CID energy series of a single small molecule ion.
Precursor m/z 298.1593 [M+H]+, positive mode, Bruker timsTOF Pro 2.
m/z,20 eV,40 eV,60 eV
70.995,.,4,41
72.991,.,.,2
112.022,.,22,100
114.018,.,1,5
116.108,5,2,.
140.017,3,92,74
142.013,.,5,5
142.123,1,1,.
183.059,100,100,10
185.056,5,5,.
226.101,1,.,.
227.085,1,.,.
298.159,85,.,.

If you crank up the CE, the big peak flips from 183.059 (C8H11N2OS+) to 112.022 (C5H6NS+).
FRAGMENTS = 183.059 C8H11N2OS+; 140.017 C6H6NOS+; 112.022 C5H6NS+
FORMULA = C14H23N3O2S
SMILES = s1c(C)nc(C)c1C(=O)NCCN1CCOC(C)(C)C1
